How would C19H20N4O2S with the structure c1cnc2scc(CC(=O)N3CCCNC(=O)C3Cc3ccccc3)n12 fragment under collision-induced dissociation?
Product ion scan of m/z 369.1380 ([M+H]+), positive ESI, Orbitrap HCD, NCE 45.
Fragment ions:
m/z=96.0444; height=2 | m/z=105.0699; height=5 | m/z=134.0965; height=36 | m/z=137.0169; height=3 | m/z=138.0247; height=13 | m/z=165.0118; height=100 | m/z=177.1388; height=3 | m/z=179.0818; height=5 | m/z=186.0916; height=2 | m/z=194.0385; height=5 | m/z=222.0700; height=6 | m/z=369.1382; height=3
